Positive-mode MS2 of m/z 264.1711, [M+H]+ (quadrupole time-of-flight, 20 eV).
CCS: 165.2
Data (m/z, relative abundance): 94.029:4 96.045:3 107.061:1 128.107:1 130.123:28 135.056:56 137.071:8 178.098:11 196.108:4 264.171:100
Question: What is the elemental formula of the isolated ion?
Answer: C14H22N3O2+
Question: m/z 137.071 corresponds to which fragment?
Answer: C7H9N2O+
Question: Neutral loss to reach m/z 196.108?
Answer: C5H8
Question: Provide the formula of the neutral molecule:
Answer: C14H21N3O2
Question: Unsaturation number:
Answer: 6
Question: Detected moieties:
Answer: amide, morpholine, pyrimidine
Question: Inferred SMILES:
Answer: CCC1(C)COCCN1C(=O)c1cnc(C)nc1C
